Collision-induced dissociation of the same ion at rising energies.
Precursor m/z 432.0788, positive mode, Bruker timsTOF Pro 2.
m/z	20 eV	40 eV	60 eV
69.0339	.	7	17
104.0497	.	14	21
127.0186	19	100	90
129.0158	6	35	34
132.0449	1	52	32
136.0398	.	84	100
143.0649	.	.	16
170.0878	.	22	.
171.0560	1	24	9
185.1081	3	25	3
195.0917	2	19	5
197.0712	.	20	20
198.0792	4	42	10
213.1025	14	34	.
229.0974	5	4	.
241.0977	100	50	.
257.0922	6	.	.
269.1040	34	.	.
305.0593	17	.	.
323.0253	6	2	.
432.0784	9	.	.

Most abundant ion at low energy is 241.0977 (C14H13N2O2+); at high energy it is 136.0398 (C7H6NO2+).
adduct	[M+H]+
fragments	305.0593 C14H13N2O4S+, 241.0977 C14H13N2O2+, 213.1025 C13H13N2O+, 197.0712 C12H9N2O+, 195.0917 C13H11N2+, 185.1081 C12H13N2+, 171.0560 C10H7N2O+, 143.0649 C6H11N2S+
formula	C20H18ClN3O4S
smiles	Cc1ccc(NC(=O)c2cc(C3CC3)on2)cc1S(=O)(=O)Nc1ccccc1Cl
